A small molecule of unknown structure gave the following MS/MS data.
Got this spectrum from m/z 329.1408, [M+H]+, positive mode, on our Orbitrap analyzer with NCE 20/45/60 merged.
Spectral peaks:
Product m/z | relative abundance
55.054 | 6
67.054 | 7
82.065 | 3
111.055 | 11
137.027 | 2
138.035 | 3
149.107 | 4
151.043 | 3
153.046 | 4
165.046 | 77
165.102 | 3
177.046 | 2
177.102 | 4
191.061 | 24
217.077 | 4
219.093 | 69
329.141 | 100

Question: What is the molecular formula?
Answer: C17H17FN4O2
Question: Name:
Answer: 6-fluoro-2-(3-{[(6-methylpyridazin-3-yl)oxy]methyl}pyrrolidin-1-yl)-1,3-benzoxazole
Question: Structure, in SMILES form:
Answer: Cc1ccc(OCC2CCN(c3nc4ccc(F)cc4o3)C2)nn1
